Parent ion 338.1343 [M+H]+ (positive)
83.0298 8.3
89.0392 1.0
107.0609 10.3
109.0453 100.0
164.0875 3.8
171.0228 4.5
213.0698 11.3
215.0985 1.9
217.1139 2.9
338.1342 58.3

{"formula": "C16H20FN3O2S", "precursor_ion": "C16H21FN3O2S+", "fragments": "213.0698 C9H13N2O2S+; 164.0875 C10H11FN+; 109.0453 C7H6F+; 107.0609 C6H7N2+", "smiles": "Cn1cc(C2CS(=O)(=O)CCCN2Cc2ccccc2F)cn1", "name": "4-[(2-fluorophenyl)methyl]-3-(1-methyl-1H-pyrazol-4-yl)-1lambda6,4-thiazepane-1,1-dione", "instrument": "Bruker timsTOF Pro 2", "collision_energy": "20/40/60 eV combined", "ccs": "173.6"}
